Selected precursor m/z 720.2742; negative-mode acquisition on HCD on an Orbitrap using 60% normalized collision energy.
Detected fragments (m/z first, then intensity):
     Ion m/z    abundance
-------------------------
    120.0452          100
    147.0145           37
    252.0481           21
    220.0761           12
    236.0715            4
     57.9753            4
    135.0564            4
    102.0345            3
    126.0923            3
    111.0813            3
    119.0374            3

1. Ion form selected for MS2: [M-H]-
2. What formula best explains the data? C41H43N3O7S
3. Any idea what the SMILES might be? O=C(CCCCCCC(=O)Nc1ccc(C2OC(CSc3nc(-c4ccccc4)c(-c4ccccc4)o3)CC(c3ccc(CO)cc3)O2)cc1)NO
4. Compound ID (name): Tubacin
